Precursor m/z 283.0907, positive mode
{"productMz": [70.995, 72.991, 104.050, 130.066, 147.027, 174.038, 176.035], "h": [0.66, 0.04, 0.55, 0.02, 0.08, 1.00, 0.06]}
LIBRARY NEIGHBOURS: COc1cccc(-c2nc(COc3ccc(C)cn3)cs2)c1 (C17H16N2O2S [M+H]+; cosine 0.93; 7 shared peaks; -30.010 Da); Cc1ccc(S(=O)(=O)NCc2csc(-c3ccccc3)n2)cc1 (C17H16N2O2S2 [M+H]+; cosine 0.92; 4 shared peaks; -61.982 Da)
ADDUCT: [M+H]+
NEUTRAL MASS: 282.0827
CANDIDATE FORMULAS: C11H9F3N6 (-2.3 ppm), C16H14N2OS (+2.6 ppm), C8H18N4O3S2 (+4.9 ppm), C8H10F4N6O (-6.4 ppm); 36 CHNOPSFCl formulas within 10 ppm
FORMULA: C16H14N2OS
SMILES: Cc1ccc(OCc2csc(-c3ccccc3)n2)nc1
INSTRUMENT: Bruker timsTOF Pro 2
COLLISION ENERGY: 40 eV
CCS: 162.9
